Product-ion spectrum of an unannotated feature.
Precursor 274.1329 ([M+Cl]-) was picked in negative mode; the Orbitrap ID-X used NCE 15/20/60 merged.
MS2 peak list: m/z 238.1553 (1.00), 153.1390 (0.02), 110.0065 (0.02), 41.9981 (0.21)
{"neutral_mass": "239.1634", "precursor_ion": "C12H21ClN3O2-", "fragments": "238.1553 C12H20N3O2-; 41.9981 CNO-", "diagnostic_ions": "41.9981 = cyanate", "formula": "C12H21N3O2", "rdbe": "4", "smiles": "CCCCCCCCNc1cc(=O)[nH]c(=O)[nH]1"}
